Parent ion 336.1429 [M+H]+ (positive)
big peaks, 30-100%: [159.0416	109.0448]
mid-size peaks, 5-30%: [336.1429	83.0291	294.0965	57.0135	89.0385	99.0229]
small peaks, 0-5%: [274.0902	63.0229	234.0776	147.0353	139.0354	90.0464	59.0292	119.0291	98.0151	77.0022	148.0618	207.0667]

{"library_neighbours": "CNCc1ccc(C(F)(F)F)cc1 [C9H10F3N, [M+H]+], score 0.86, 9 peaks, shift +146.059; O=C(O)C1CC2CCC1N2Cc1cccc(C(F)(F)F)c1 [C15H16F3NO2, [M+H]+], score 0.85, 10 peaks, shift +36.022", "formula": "C16H16F3N5", "fragments": "294.0965 C13H11F3N5+, 159.0416 C8H6F3+, 109.0448 C7H6F+", "class": "Imidazopyrimidines / Purines and purine derivatives", "groups": "benzene ring, imidazole, pyrimidine, trifluoromethyl", "smiles": "CC(C)n1cnc2c(NCc3cccc(C(F)(F)F)c3)ncnc21", "name": "Longdaysin", "instrument": "Orbitrap ID-X, MSn scans merged into one pseudo-MS2", "collision_energy": "merged NCE 20/40/45/60"}
